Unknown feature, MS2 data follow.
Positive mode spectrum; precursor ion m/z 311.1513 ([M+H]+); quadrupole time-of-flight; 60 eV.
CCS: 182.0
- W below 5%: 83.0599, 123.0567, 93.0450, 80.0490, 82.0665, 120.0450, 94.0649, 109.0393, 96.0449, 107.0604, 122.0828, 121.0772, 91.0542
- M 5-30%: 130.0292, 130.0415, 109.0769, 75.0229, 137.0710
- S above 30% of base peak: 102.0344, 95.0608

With [M+H]+ as the ion type, we get M = 311.1513 - 1.0073 = 310.1440.
Of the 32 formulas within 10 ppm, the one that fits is C17H18N4O2 (+3.4 ppm, RDBE 11).
The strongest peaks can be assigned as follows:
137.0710 C7H9N2O+, loss of C10H10N2O
130.0415 C7H4N3+, loss of C10H15NO2
130.0292 C8H4NO+, loss of C9H15N3O
109.0769 C6H9N2+, loss of C11H10N2O2
102.0344 C7H4N+, loss of C10H15N3O2
95.0608 C5H7N2+, loss of C12H12N2O2
75.0229 C6H3+, loss of C11H16N4O2
Portions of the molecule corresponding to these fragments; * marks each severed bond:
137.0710 *CCOC(*)c1cnn(C)c1
130.0292 *C(=O)c1ccc(C#N)cc1
102.0344 *c1ccc(C#N)cc1
95.0608 *C(*)c1cnn(C)c1
Formula C17H18N4O2 - structure Cn1cc(C2OCCCC2NC(=O)c2ccc(C#N)cc2)cn1.
